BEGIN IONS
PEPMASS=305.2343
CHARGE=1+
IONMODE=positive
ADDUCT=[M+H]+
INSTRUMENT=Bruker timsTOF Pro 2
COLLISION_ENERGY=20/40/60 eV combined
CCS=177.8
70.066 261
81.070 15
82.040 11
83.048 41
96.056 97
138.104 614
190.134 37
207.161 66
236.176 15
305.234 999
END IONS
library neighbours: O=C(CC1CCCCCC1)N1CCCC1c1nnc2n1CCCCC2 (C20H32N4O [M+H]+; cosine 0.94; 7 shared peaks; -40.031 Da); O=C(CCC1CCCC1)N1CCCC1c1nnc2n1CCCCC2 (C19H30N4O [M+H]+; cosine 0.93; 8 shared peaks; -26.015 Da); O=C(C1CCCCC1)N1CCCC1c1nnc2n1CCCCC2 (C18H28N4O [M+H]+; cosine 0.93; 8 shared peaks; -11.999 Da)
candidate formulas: C14H29FN4O2 (-1.4 ppm), C17H28N4O (+2.3 ppm), C15H33N2O2P (-3.1 ppm), C16H33ClN2O (-3.7 ppm), C17H36S2 (+3.9 ppm); 8 CHNOPSFCl formulas within 10 ppm
formula: C17H28N4O
diagnostic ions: 70.066 = pyrrolinium (proline/pyrrolidine immonium)
groups: amide; pyrrolidine
smiles: CC(C)CCC(=O)N1CCCC1c1nnc2n1CCCCC2
name: 4-methyl-1-(2-{5H,6H,7H,8H,9H-[1,2,4]triazolo[4,3-a]azepin-3-yl}pyrrolidin-1-yl)pentan-1-one
